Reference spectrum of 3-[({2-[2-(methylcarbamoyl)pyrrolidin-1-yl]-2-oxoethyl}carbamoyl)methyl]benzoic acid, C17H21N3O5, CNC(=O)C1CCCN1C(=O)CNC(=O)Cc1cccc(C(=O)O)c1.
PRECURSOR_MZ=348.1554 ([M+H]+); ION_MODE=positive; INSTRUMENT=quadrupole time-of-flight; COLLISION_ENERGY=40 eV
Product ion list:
strong (>30%): 70.066 [C4H8N+] 129.103 [C6H13N2O+] 135.045 [C8H7O2+]
medium (5-30%): 127.088 [C6H11N2O+]
weak (<5%): 145.029 [C9H5O2+] 186.122 [C8H16N3O2+]
CCS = 176.7
